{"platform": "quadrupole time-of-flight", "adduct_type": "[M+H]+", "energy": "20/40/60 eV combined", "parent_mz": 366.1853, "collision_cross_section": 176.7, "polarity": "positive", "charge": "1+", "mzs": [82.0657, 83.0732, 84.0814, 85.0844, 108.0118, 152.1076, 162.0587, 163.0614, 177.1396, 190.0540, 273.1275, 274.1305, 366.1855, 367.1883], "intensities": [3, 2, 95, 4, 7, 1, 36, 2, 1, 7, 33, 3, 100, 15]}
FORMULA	C18H27N3O3S
SMILES	CS(=O)(=O)N1CCC(C(=O)N2CCCC(Nc3ccccc3)C2)CC1
